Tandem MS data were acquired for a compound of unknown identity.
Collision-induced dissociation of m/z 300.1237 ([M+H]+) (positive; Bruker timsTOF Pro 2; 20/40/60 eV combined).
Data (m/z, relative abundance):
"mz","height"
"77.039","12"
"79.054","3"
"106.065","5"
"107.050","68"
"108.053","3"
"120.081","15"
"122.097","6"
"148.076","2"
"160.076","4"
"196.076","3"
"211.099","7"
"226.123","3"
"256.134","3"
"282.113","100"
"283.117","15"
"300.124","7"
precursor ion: C17H18NO4+
formula: C17H17NO4
rdbe: 10
smiles: Cc1cc(C)c(C(=O)O)cc1NC(=O)Cc1ccc(O)cc1
